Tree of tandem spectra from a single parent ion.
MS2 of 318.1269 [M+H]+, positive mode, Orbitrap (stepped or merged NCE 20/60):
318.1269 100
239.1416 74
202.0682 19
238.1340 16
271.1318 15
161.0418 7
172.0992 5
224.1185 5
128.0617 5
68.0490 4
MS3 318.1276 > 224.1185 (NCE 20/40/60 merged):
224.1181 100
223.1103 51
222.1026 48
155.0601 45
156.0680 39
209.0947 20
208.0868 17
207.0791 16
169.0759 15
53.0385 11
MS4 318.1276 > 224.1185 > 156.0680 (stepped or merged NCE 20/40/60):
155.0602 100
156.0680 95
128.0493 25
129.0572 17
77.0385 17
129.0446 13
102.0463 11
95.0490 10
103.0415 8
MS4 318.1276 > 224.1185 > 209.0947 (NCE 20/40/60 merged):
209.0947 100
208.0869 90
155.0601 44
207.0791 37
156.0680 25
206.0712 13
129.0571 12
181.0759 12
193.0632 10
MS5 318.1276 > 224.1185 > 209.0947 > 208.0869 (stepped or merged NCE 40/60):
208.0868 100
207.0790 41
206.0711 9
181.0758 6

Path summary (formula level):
C16H20N3O2S+ -(C2H6O2S)-> C14H14N3+ -(CH3)-> C13H11N3+ -(H)-> C13H10N3+
Q: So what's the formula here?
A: C16H19N3O2S
Q: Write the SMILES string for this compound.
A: CCc1cc(Nc2ccc(S(C)(=O)=O)cc2)nc(C2CC2)n1
Q: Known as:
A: 2-cyclopropyl-6-ethyl-N-(4-methanesulfonylphenyl)pyrimidin-4-amine
